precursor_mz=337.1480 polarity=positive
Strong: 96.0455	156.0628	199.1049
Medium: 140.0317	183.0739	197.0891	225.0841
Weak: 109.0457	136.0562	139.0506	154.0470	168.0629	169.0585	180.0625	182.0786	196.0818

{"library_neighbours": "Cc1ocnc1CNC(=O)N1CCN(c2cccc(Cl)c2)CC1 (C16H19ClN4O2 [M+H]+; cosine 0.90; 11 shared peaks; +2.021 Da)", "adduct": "[M+H]+", "neutral_mass": "336.1398", "formula": "C16H18F2N4O2", "fragments": "225.0841 C11H11F2N2O+, 199.1049 C10H13F2N2+, 197.0891 C10H11F2N2+, 183.0739 C9H9F2N2+, 156.0628 C8H8F2N+", "smiles": "C(=O)(NCc1ncoc1C)N1CCN(c2cc(F)ccc2F)CC1", "instrument": "Bruker timsTOF Pro 2", "collision_energy": "40 eV", "ccs": "180.6"}
